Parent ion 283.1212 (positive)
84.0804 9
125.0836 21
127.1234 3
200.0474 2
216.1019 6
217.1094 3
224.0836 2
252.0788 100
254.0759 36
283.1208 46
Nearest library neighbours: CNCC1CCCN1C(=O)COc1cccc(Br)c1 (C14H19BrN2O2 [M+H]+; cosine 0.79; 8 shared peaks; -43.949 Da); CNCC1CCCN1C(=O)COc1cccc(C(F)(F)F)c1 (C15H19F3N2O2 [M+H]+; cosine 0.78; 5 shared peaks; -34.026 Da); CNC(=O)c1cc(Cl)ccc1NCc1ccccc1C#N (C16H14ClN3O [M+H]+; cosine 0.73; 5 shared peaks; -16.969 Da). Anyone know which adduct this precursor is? [M+H]+. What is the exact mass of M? 282.1135. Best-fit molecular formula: C14H19ClN2O2. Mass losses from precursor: CH5N (methylamine) to 252.0788. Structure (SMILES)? CNCC1CCCN1C(=O)COc1ccccc1Cl. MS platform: Bruker timsTOF Pro 2. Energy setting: 20 eV. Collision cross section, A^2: 163.2.
